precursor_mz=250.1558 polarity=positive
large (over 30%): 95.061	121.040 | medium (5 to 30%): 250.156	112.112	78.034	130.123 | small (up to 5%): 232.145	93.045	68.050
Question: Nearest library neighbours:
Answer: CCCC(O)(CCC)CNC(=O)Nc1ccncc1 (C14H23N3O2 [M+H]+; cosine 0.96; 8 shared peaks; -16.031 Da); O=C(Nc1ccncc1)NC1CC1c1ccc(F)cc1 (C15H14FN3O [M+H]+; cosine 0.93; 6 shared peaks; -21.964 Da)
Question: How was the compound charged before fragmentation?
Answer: [M+H]+
Question: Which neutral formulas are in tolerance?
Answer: C10H20FN3O3 (-1.4 ppm), C13H19N3O2 (+3.2 ppm), C11H24NO3P (-3.4 ppm), C12H24ClNO2 (-4.1 ppm), C8H20ClN7 (+6.6 ppm)
Question: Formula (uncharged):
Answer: C13H19N3O2
Question: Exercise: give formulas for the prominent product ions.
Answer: 121.040 C6H5N2O+; 112.112 C7H14N+; 95.061 C5H7N2+
Question: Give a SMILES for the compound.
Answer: O=C(NCC1(O)CCCCC1)Nc1ccncc1
Question: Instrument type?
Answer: Bruker timsTOF Pro 2
Question: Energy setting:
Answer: 20/40/60 eV combined
Question: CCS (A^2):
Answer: 162.1
